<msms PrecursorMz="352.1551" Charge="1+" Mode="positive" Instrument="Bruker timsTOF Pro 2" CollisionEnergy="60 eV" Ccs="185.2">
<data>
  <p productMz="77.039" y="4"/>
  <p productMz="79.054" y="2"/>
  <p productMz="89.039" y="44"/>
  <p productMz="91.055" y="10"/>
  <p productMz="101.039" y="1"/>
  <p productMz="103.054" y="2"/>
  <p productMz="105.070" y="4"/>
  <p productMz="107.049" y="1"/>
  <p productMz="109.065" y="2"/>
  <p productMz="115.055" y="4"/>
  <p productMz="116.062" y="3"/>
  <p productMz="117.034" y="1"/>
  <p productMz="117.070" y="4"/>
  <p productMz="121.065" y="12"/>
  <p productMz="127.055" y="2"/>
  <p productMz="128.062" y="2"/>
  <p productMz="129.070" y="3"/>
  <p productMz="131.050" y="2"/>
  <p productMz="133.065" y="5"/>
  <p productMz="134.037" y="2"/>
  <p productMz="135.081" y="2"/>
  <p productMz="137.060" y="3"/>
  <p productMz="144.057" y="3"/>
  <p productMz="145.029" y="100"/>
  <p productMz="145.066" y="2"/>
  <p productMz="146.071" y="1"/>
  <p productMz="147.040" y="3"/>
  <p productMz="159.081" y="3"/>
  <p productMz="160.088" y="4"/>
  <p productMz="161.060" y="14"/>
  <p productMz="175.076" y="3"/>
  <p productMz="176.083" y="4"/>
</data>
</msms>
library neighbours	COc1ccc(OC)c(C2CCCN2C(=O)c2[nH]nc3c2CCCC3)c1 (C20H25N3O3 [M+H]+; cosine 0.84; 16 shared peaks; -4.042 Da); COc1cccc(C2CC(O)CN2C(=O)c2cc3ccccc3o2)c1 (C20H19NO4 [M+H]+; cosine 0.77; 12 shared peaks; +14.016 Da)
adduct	[M+H]+
formula	C21H21NO4
fragments	161.060 C10H9O2+, 145.029 C9H5O2+, 121.065 C8H9O+, 91.055 C7H7+, 89.039 C7H5+
groups	amide, methoxy, benzene ring, pyrrolidine, furan
smiles	COc1ccc(OC)c(C2CCCN2C(=O)c2cc3ccccc3o2)c1
name	1-(1-benzofuran-2-carbonyl)-2-(2,5-dimethoxyphenyl)pyrrolidine
